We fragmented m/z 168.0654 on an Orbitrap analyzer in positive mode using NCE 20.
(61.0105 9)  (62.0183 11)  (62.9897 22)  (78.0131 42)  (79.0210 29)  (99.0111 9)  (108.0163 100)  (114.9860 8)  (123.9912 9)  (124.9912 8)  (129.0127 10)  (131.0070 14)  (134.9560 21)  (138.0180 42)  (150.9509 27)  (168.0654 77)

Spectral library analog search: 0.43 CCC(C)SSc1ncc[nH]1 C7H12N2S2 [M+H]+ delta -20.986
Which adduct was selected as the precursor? [M+H]+
Formula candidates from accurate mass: C6H11F2NS (+0.6 ppm), C8H9NO3 (-0.7 ppm)
Formula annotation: C8H9NO3
